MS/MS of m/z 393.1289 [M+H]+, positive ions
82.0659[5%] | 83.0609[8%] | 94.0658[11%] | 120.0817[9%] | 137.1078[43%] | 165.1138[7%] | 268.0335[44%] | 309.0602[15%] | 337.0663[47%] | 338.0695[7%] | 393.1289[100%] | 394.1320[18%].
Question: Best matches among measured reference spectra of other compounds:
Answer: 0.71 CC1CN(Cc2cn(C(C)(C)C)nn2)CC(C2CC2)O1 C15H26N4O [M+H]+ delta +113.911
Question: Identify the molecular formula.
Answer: C18H25BrN4O
Question: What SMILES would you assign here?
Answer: CC(C)(C)n1cc(CN2CCC(Oc3cccc(Br)c3)CC2)nn1
Question: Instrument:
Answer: Bruker timsTOF Pro 2
Question: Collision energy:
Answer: 20/40/60 eV combined
Question: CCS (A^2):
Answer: 199.2
